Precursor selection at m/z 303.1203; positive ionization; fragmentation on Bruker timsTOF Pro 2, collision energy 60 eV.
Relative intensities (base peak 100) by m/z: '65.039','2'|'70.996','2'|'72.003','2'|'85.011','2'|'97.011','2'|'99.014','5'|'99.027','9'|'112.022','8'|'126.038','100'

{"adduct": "[M+H]+", "fragments": "126.038 C6H8NS+, 112.022 C5H6NS+, 99.014 C4H5NS+", "formula": "C13H22N2O2S2", "groups": "sulfonamide; thiazole", "smiles": "s1cnc(C)c1CCS(=O)(=O)N(C)C1CC(C)(C)C1"}
